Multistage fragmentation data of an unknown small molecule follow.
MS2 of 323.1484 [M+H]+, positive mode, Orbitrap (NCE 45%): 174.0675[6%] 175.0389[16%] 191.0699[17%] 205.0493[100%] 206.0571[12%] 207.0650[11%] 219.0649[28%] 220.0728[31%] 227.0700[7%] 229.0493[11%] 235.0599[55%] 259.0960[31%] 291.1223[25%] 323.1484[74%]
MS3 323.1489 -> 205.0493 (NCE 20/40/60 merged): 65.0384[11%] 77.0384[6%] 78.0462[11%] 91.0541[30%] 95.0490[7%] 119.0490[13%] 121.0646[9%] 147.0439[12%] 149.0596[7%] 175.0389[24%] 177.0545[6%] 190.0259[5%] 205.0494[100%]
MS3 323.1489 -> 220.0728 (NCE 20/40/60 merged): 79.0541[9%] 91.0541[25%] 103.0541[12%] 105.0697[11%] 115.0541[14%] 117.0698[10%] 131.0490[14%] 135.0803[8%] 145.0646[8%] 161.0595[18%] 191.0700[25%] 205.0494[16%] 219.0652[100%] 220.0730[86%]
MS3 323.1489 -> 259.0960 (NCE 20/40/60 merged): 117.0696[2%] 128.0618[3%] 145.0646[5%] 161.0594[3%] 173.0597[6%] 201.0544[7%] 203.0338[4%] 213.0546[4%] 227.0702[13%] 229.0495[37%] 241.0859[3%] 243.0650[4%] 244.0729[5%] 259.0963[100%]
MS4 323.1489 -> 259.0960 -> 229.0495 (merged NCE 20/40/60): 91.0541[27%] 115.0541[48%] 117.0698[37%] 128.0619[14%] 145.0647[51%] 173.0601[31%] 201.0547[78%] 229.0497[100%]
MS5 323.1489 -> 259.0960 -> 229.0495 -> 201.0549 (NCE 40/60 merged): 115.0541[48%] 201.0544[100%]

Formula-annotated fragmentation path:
C17H23O6+ -(C6H14O2)-> C11H9O4+
C17H23O6+ -(C5H11O2)-> C12H12O4+
C17H23O6+ -(C2H8O2)-> C15H15O4+ -(C2H6)-> C13H9O4+ -(CO)-> C12H9O3+
Formula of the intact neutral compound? C17H22O6
Assigned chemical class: Phenylpropanoids and polyketides > Coumarins and derivatives
Assign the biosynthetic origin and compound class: Shikimates and Phenylpropanoids > Coumarins
Suggested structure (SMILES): COc1cc2oc(=O)ccc2c(OC)c1CC(O)C(C)(C)OC
Identified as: 6-[(2S)-2-hydroxy-3-methoxy-3-methylbutyl]-5,7-dimethoxychromen-2-one
Organisms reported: Toddalia asiatica
